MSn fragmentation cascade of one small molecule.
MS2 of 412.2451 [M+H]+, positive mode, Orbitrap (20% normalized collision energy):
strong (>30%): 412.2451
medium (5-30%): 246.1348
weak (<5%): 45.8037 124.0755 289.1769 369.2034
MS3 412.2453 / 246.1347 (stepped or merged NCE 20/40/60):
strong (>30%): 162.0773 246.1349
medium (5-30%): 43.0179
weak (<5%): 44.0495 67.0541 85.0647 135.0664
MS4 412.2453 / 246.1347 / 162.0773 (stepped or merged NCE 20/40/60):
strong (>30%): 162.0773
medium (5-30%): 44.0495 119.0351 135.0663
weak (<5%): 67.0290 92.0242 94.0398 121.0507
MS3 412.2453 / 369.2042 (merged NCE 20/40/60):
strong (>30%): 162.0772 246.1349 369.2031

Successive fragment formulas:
C21H30N7O2+, minus C9H14N2O gives C12H16N5O+, minus C5H8O gives C7H8N5+
C21H30N7O2+, minus C2H5N gives C19H25N6O2+
State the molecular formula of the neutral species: C21H29N7O2
Best-matching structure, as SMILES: C1CCOC1Cn1cnc2c(N3CCN(Cc4ncoc4C(C)C)CC3)ncnc21
